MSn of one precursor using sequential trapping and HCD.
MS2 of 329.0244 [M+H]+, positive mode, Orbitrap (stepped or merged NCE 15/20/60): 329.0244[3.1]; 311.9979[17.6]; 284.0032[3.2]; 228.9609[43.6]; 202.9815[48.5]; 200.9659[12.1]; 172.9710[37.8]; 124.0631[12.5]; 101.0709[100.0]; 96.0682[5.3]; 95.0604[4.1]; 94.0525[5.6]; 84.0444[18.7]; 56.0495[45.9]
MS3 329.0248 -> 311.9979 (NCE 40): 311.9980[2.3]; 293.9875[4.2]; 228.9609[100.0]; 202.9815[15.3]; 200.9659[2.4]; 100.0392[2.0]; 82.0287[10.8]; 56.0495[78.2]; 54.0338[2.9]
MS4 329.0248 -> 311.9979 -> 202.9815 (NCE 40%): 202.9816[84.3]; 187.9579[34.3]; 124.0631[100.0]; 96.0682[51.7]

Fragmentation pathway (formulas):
C11H14BrN4O3+ -(H3N)-> C11H11BrN3O3+ -(C5H3NO2)-> C6H8BrN2O+
Which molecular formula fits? C11H13BrN4O3. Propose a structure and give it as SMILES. Cn1cc(Br)cc(NC(=O)NC2(C(N)=O)CC2)c1=O.
